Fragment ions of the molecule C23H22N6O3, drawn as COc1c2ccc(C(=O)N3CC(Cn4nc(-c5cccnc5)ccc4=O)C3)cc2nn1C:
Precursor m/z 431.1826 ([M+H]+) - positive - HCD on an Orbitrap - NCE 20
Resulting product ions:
High (above 30% of base peak): [189.0657, 244.1079, 431.1818]
Mid (5-30%): [226.0975, 258.1236, 416.1594]
Low (below 5%): [218.0923]
